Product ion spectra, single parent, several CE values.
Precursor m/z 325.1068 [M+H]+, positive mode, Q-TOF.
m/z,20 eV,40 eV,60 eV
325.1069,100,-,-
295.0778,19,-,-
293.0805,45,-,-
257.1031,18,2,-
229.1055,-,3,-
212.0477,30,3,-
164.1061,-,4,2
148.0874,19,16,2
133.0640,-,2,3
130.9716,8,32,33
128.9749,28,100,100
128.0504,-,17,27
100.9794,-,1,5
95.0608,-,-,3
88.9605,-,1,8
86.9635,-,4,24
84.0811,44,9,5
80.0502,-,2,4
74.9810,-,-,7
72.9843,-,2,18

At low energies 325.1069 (C14H18ClN4O3+) dominates the spectrum; 128.9749 (C5H2ClO2+) does so at high energies.
1. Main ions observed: 293.0805 C13H14ClN4O2+, 257.1031 C13H13N4O2+, 212.0477 C10H11ClNO2+, 148.0874 C8H10N3+, 128.9749 C5H2ClO2+, 128.0504 C9H6N+, 84.0811 C5H10N+, 72.9843 C3H2Cl+
2. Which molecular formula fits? C14H17ClN4O3
3. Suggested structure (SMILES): COCc1n[nH]c(C2CCCCN2C(=O)c2ccoc2Cl)n1
